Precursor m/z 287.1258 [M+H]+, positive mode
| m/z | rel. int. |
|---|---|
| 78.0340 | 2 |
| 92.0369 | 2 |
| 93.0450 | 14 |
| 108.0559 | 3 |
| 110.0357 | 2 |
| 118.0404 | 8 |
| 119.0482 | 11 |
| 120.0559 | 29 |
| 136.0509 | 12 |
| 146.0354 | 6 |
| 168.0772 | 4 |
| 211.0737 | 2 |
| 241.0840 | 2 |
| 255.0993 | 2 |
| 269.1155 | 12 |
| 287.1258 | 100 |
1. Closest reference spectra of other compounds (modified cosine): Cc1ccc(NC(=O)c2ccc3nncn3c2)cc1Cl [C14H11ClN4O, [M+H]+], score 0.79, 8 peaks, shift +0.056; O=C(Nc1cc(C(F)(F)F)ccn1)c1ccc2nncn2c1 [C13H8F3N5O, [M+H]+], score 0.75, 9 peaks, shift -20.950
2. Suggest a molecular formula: C13H14N6O2
3. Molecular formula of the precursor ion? C13H15N6O2+
4. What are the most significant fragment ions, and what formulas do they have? 269.1155 C13H13N6O+, 168.0772 C7H10N3O2+, 146.0354 C7H4N3O+, 136.0509 C6H6N3O+, 120.0559 C6H6N3+, 118.0404 C6H4N3+, 93.0450 C5H5N2+
5. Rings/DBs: 10
6. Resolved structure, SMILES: COCCn1ccc(NC(=O)c2ccc3nncn3c2)n1
7. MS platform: Bruker timsTOF Pro 2
8. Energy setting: stepped 20/40/60 eV
9. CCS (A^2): 162.2
